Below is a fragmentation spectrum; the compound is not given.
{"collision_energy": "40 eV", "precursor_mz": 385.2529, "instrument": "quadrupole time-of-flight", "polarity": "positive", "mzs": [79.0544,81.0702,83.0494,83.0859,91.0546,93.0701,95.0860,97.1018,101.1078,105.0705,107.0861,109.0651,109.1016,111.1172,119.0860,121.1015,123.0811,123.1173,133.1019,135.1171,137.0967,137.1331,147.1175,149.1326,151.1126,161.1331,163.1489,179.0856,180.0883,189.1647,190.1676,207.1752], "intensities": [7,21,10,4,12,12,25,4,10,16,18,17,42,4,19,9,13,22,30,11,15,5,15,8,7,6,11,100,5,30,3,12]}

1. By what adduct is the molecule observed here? [M+H]+
2. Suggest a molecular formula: C20H36N2O3S
3. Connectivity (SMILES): CCC(C)(C)C1CCC2(CC1)CC2C(=O)N1CCCN(S(C)(=O)=O)CC1
